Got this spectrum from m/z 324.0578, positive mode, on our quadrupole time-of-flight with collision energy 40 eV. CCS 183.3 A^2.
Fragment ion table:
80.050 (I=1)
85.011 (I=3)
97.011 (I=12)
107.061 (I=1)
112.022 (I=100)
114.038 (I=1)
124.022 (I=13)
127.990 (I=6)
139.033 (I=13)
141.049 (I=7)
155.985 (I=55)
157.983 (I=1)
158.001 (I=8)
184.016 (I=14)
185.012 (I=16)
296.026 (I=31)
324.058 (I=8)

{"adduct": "[M+H]+", "formula": "C14H14ClN3O2S", "smiles": "c1c(C(=O)N2CCc3ncsc3C2)cnc(OCC)c1Cl"}
